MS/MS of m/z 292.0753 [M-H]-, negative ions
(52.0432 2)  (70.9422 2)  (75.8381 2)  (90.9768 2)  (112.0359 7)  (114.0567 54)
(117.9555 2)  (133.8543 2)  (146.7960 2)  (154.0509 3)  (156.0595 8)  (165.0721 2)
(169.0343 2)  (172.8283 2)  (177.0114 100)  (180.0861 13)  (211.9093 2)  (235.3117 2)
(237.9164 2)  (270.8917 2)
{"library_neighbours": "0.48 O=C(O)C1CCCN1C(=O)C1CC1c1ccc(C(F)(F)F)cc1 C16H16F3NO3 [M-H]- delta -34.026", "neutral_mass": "293.0819", "formula": "C15H16ClNO3", "rdbe": "8", "smiles": "C1C(C(=O)N2CCCC2C(=O)O)C1c1ccccc1Cl", "instrument": "Bruker timsTOF Pro 2", "collision_energy": "40 eV", "ccs": "171.4"}
